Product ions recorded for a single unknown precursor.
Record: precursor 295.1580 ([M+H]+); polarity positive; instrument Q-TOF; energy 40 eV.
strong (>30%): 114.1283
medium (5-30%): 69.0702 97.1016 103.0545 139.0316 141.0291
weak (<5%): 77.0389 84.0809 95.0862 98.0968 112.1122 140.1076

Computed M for [M+H]+: 295.1580 - 1.0073 = 294.1507
Mass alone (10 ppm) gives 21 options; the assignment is C16H23ClN2O, error +2.8 ppm, RDBE 6.
Fragment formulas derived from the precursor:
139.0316 C8H8Cl+, loss of C8H16N2O
114.1283 C7H16N+, loss of C9H8ClNO
103.0545 C8H7+, loss of C8H17ClN2O
97.1016 C7H13+, loss of C9H11ClN2O
69.0702 C5H9+, loss of C11H15ClN2O
Structural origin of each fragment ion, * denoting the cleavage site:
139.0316 *CCc1cccc(Cl)c1
114.1283 *N1CCC(C)CC1C
103.0545 *CCc1cccc(*)c1
97.1016 *CCC(C)CC(*)C
The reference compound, CC1CCN(C(=O)NCCc2cccc(Cl)c2)C(C)C1, has the formula C16H23ClN2O.
